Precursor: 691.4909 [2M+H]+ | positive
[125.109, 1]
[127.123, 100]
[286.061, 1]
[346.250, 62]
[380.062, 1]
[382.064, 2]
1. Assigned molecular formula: C20H31N3O2
2. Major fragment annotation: 346.250 C20H32N3O2+, 127.123 C7H15N2+
3. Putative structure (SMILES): CC(C)(CO)C(CNC(=O)N1CCN2CCCC2C1)c1ccccc1
4. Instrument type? Bruker timsTOF Pro 2
5. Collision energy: stepped 20/40/60 eV
6. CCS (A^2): 264.1
